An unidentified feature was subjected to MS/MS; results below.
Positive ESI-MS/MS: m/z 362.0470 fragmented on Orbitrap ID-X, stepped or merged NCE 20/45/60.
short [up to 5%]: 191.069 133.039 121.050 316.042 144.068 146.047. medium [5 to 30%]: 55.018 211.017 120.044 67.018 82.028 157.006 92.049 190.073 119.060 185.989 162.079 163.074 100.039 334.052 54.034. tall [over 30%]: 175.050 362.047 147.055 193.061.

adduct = [M+H]+
neutral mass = 361.0402
formula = C12H15N3O6S2
rdbe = 7
groups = imide, sulfone, sulfonamide, pyridine
smiles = CS(=O)(=O)CCNS(=O)(=O)c1ccc(N2C(=O)CCC2=O)nc1
